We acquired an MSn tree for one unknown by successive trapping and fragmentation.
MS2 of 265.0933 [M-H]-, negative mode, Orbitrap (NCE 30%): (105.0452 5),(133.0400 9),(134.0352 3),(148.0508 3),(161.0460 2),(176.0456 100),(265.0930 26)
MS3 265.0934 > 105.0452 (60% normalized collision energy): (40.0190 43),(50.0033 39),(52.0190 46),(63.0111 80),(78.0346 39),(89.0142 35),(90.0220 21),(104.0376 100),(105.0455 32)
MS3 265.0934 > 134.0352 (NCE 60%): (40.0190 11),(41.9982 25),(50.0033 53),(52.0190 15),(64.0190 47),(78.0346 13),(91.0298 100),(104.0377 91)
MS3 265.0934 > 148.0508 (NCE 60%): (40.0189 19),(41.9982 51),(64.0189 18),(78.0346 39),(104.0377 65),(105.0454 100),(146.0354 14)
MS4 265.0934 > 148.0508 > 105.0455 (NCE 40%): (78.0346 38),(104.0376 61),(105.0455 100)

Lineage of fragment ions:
C11H13N4O4- -(C5H9NO3)-> C6H4N3O-
C11H13N4O4- -(C4H7NO3)-> C7H6N3O- -(CHNO)-> C6H5N2-
Question: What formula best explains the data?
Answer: C11H14N4O4
Question: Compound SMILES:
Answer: O=c1nc[nH]c2c(C3NC(CO)C(O)C3O)c[nH]c12
Question: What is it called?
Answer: Forodesine
